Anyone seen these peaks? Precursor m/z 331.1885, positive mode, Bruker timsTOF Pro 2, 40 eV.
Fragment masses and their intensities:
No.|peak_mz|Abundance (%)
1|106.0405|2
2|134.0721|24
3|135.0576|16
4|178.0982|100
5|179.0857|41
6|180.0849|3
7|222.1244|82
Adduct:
[M+H]+
Main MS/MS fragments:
222.1244 C11H16N3O2+; 178.0982 C9H12N3O+; 134.0721 C7H8N3+
Chemical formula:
C16H22N6O2
What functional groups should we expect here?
amide; pyrazole
Annotation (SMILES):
CC1Cc2c(C(=O)NCCn3cnnc3C3CC3)n[nH]c2C(C)O1
